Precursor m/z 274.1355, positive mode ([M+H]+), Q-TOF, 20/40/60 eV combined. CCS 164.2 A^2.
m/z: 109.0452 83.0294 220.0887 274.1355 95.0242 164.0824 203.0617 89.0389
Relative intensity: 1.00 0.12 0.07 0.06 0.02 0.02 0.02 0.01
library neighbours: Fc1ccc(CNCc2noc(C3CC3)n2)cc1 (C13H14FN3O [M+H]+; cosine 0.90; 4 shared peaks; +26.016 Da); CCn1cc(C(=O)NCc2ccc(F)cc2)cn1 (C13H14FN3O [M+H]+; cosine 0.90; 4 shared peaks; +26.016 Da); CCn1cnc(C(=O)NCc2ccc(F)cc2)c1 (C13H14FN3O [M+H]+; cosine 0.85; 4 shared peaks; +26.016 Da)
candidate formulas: C7H18ClF2N7 (+0.7 ppm), C15H16FN3O (+1.8 ppm), C13H21FNO2P (-4.3 ppm), C15H19N3S (-6.4 ppm), C10H16F5N3 (+6.5 ppm); 16 CHNOPSFCl formulas within 10 ppm
formula: C15H16FN3O
fragments: 220.0887 C11H11FN3O+, 109.0452 C7H6F+
diagnostic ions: 109.0452 = fluorobenzyl
groups: amide, benzene ring, pyrazole, aryl fluoride
smiles: O=C(c1cc[nH]n1)N(Cc1ccccc1F)C1CCC1
name: N-cyclobutyl-N-[(2-fluorophenyl)methyl]-1H-pyrazole-3-carboxamide
